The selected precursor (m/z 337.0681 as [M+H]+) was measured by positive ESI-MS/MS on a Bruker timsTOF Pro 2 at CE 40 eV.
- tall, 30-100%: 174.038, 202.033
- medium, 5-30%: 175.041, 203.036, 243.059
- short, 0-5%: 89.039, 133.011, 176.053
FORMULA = C15H16N2O3S2
GROUPS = amide; sulfone; benzene ring; thiazole
SMILES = Cc1nc(-c2cccc(C(=O)NC3CCS(=O)(=O)C3)c2)cs1
